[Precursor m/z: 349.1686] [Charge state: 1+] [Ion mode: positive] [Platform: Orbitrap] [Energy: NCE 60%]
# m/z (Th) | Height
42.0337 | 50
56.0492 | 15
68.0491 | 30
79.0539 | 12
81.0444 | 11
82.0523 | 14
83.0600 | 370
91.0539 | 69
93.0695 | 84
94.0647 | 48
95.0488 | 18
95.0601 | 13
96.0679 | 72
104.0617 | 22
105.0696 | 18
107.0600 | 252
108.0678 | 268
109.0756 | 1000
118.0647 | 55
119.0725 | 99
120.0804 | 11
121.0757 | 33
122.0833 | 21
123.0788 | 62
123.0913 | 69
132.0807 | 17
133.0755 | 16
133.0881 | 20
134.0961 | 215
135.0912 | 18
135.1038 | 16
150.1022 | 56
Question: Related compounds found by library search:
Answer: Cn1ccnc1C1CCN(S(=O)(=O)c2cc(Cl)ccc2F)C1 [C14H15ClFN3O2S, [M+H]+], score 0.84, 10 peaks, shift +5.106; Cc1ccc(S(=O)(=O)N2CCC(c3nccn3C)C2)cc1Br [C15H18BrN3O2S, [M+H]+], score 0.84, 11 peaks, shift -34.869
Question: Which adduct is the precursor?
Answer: [M+H]+
Question: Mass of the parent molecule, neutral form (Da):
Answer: 348.1620
Question: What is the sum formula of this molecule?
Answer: C17H24N4O2S
Question: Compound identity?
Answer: N,N,2-trimethyl-5-{[3-(1-methyl-1H-imidazol-2-yl)pyrrolidin-1-yl]sulfonyl}aniline
Question: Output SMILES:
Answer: Cc1ccc(S(=O)(=O)N2CCC(c3nccn3C)C2)cc1N(C)C
